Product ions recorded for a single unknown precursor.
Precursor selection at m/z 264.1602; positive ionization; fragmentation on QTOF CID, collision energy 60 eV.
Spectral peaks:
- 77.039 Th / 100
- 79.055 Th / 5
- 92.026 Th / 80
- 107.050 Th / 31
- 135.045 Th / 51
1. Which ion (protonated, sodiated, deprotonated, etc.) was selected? [M+H]+
2. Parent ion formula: C15H22NO3+
3. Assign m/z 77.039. C6H5+
4. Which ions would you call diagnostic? 135.045 = methylenedioxybenzyl or methoxybenzoyl; 77.039 = phenyl
5. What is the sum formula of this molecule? C15H21NO3
6. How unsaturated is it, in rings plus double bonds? 6
7. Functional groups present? amide; alcohol; methoxy; benzene ring; piperidine
8. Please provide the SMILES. COc1ccc(C(=O)N2CCCC(C)C2CO)cc1
